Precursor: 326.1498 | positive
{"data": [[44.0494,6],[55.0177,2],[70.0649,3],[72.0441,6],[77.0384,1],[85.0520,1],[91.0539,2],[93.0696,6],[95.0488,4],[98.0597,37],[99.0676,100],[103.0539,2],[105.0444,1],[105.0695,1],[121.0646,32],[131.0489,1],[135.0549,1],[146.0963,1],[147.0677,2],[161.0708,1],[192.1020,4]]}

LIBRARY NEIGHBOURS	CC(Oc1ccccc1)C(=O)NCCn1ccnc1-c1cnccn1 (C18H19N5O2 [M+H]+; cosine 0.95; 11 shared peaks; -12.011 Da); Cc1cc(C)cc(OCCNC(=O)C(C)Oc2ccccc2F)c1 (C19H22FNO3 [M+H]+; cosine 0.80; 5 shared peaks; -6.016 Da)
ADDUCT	[M+H]+
FORMULA	C18H19N3O3
SMILES	CC(Oc1ccccc1)C(=O)NCCn1cc(-c2ccoc2)cn1
INSTRUMENT	Orbitrap ID-X
COLLISION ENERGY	NCE 60
